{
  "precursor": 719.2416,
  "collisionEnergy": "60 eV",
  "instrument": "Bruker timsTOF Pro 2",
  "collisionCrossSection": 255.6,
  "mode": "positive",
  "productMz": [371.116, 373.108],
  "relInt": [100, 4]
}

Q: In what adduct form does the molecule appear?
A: [2M+Na]+
Q: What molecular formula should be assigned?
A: C16H20N4O3S
Q: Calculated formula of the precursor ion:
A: C32H40N8NaO6S2+
